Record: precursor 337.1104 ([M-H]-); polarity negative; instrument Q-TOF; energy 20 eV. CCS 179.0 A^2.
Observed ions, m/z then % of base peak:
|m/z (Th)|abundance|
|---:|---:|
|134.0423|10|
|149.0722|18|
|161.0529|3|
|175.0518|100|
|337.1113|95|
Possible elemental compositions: C18H15FN4O2 (-0.7 ppm), C13H16ClFN8 (+1.9 ppm), C11H15FN10S (-2.7 ppm); 71 CHNOPSFCl formulas within 10 ppm
What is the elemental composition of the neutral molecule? C18H15FN4O2
Assigned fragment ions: 175.0518 C9H7N2O2-; 161.0529 C9H6FN2-; 149.0722 C8H9N2O-
Predicted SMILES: Fc1ccc(-n2cccn2)c(C(=O)Nc2cc(C(N)=O)ccc2C)c1
